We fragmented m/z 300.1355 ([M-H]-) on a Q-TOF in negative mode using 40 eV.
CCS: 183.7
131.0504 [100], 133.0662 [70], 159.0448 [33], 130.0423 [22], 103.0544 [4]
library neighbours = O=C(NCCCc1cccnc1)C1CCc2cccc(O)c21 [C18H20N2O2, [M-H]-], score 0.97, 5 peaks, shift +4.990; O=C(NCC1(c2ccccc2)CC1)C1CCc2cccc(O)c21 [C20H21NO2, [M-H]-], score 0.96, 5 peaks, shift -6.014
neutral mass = 301.1426
formula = C16H19N3O3
groups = amide, phenol, methoxy, benzene ring, pyrazole
smiles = COc1nn(C)cc1CNC(=O)C1CCc2cccc(O)c21
